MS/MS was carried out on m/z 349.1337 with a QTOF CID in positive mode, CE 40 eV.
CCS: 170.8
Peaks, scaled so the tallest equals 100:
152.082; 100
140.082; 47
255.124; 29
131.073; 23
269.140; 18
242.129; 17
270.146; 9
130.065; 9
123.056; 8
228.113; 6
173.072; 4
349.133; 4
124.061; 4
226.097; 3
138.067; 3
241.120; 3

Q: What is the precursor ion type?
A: [M+H]+
Q: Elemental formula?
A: C16H20N4O3S
Q: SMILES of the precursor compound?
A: COc1nc(C)cc(N2CCN(S(C)(=O)=O)c3ccccc3C2)n1
